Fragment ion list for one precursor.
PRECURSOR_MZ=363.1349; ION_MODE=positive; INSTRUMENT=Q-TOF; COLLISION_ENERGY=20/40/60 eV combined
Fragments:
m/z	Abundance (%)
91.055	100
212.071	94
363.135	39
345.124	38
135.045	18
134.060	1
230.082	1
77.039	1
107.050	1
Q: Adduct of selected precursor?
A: [M+H]+
Q: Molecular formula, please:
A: C21H18N2O4
Q: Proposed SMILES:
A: O=C(O)c1cccc(CNC(=O)c2cccn(Cc3ccccc3)c2=O)c1
